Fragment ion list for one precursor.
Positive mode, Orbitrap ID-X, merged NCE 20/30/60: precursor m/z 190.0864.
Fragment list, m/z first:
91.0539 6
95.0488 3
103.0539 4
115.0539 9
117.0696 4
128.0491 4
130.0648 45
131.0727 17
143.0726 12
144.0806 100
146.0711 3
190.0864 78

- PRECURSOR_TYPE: [M+H]+
- Which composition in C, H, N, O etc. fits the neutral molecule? C11H11NO2
- Please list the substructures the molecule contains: carboxylic acid, benzene ring, indole
- Can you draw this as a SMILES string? Cc1cc2ccccc2n1CC(=O)O
